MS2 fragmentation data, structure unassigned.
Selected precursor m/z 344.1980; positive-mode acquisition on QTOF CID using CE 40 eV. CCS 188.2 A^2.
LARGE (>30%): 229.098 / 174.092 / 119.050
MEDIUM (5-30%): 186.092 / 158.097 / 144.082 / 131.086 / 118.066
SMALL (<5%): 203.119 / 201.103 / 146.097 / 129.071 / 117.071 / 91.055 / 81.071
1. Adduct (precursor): [M+H]+
2. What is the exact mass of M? 343.1896
3. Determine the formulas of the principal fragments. 229.098 C13H13N2O2+; 186.092 C12H12NO+; 174.092 C11H12NO+; 158.097 C11H12N+; 118.066 C8H8N+
4. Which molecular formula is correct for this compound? C19H25N3O3
5. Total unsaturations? 9
6. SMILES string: Cc1ccc(-c2nc(CCNC(=O)NC3CCC(O)CC3)co2)cc1
